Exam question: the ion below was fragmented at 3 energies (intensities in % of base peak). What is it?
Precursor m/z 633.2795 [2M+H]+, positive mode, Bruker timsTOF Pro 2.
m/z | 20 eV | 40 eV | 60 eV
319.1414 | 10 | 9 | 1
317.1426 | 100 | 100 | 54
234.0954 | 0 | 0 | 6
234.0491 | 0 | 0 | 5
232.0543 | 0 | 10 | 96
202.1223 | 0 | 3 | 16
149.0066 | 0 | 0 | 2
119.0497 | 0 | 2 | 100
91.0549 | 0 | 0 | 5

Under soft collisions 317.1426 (C16H21N4OS+) leads; under hard collisions 119.0497 (C8H7O+) leads.
1. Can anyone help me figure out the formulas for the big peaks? 317.1426 C16H21N4OS+, 232.0543 C11H10N3OS+, 202.1223 C13H16NO+, 119.0497 C8H7O+
2. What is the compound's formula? C16H20N4OS
3. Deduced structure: c1(C(=O)N2CCCCC2)cccc(CNc2nc(C)ns2)c1
4. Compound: 3-methyl-N-{[3-(piperidine-1-carbonyl)phenyl]methyl}-1,2,4-thiadiazol-5-amine
